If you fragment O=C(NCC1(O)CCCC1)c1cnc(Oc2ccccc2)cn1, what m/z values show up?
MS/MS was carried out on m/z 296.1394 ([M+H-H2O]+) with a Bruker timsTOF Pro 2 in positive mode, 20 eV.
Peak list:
79.054 3 C6H7+
81.070 29 C6H9+
171.055 4 C10H7N2O+
199.051 82 C11H7N2O2+
216.077 100 C11H10N3O2+
228.077 4 C12H10N3O2+
296.140 26 C17H18N3O2+
Collision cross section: 174.1
